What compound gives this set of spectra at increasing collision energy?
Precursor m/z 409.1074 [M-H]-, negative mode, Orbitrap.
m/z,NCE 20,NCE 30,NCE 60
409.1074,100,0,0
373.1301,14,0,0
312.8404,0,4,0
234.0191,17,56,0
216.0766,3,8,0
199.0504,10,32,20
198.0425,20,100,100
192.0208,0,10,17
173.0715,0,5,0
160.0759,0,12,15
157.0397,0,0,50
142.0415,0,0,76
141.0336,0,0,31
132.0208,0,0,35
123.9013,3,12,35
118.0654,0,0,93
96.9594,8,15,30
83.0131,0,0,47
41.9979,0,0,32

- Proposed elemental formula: C21H19ClN4O3
- Enter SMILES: CC(=O)Nc1cccc(C(C)=NNC(=O)c2c(-c3ccccc3Cl)noc2C)c1
